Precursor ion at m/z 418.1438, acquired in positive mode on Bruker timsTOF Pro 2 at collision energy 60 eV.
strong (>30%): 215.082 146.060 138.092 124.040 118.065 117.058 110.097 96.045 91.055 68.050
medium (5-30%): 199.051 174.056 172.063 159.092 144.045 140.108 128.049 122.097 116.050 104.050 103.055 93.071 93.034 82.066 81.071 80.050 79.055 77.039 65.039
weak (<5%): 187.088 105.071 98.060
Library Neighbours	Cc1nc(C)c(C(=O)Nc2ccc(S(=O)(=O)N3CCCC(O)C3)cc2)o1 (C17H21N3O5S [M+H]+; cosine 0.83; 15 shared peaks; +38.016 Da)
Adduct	[M+H]+
Candidate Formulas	C20H23N3O5S (+1.6 ppm), C12H28ClN7O3S2 (-4.4 ppm), C12H24FN5O8S (+8.5 ppm), C23H17F2N5O (-8.6 ppm), C11H26Cl2N9O2P (+9.9 ppm); 166 CHNOPSFCl formulas within 10 ppm
Formula	C20H23N3O5S
Smiles	Cc1nc(C)c(C(=O)Nc2ccc(S(=O)(=O)N3CC4CC5CC4C3C5O)cc2)o1
